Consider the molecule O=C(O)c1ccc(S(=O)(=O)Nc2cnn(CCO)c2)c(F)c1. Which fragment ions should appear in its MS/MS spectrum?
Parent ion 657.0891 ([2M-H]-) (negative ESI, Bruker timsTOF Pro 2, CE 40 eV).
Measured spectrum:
MZ,Abund
328.0409,999
284.0509,748
264.0450,310
219.0100,68
158.9914,28
Collision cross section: 228.4
